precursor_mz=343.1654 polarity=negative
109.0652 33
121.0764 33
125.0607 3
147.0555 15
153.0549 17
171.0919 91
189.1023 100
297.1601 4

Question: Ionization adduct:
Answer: [M-H]-
Question: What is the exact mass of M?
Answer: 344.1736
Question: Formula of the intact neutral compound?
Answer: C19H24N2O4
Question: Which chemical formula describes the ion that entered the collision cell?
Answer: C19H23N2O4-
Question: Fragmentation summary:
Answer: 189.1023 C11H13N2O-, 171.0919 C11H11N2-, 153.0549 C8H9O3-, 121.0764 C7H9N2-, 109.0652 C7H9O-
Question: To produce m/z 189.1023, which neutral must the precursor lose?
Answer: C8H10O3
Question: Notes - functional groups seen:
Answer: carboxylic acid; amide; benzene ring
Question: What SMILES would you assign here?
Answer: Cc1c(NC(=O)C2CC2)cccc1NC(=O)C1CCCCC1C(=O)O
Question: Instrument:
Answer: Orbitrap ID-X
Question: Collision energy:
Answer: NCE 60
